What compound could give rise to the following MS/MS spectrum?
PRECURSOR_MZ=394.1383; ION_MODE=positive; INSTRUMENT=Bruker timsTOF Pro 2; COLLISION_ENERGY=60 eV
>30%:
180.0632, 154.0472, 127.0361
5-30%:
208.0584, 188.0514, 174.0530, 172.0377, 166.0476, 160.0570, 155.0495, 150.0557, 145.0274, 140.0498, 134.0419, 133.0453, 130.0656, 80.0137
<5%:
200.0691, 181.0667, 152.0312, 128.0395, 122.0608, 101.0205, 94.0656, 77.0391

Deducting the [M+H]+ adduct from the precursor gives 394.1383 - 1.0073 = 393.1310 Da.
Q: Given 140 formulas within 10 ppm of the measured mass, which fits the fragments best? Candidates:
C14H16FN9O4 +0.2 ppm, 100%
C15H20N7O4P -1.1 ppm, 100%
C19H18F3N3O3 +2.5 ppm, 100%
Both C19H18F3N3O3 and C14H16FN9O4 annotate the same product ions, yet the formula is C19H18F3N3O3 (+2.5 ppm, RDBE 11).
Consistent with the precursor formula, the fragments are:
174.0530 C8H7F3N+, loss of C11H12N2O3
172.0377 C8H5F3N+, loss of C11H14N2O3
140.0498 C10H6N+, loss of C9H13F3N2O3
130.0656 C9H8N+, loss of C10H11F3N2O3
94.0656 C6H8N+, loss of C13H11F3N2O3
ID: O=C(NC1CCN(c2ccccc2C(F)(F)F)C1=O)c1onc2c1CCCC2  FORMULA: C19H18F3N3O3
